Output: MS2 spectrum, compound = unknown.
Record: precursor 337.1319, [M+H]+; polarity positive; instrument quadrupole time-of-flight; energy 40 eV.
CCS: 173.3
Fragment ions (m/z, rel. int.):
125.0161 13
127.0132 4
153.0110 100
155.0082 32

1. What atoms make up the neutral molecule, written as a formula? C17H21ClN2O3
2. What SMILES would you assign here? CC(=O)N1CCOC2CCN(C(=O)c3ccc(C)cc3Cl)CC21
